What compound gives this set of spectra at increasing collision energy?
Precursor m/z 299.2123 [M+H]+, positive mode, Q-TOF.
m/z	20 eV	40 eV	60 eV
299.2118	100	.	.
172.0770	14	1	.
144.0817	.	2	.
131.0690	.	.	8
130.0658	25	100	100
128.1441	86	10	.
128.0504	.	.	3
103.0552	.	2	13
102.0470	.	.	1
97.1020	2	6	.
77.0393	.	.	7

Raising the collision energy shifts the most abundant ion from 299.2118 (C19H27N2O+) to 130.0658 (C9H8N+).
Q: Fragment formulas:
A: 172.0770 C11H10NO+, 130.0658 C9H8N+, 128.1441 C8H18N+
Q: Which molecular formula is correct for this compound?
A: C19H26N2O
Q: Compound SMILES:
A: CN(CC1CCCCC1)C(=O)CCc1ccc2[nH]ccc2c1
